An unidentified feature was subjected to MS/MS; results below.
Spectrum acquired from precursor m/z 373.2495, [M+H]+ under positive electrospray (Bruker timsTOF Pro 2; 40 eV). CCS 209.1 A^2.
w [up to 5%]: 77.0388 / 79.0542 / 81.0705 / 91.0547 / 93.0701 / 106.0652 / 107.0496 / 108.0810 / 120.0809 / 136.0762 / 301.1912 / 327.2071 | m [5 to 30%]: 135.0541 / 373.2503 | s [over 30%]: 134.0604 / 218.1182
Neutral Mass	372.2413
Precursor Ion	C22H33N2O3+
Fragments	327.2071 C20H27N2O2+, 218.1182 C13H16NO2+, 134.0604 C8H8NO+, 106.0652 C7H8N+, 93.0701 C7H9+, 91.0547 C7H7+
Neutral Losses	C2H6O (ethanol) to 327.2071
Diagnostic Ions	77.0388 = phenyl
Formula	C22H32N2O3
Rdbe	8
Groups	amide; benzene ring; pyrrolidine
Smiles	CCOC1CC2(CCN(C(=O)c3ccc(NC(=O)CC(C)C)c(C)c3)C2)C1
Name	N-(4-{2-ethoxy-6-azaspiro[3.4]octane-6-carbonyl}-2-methylphenyl)-3-methylbutanamide
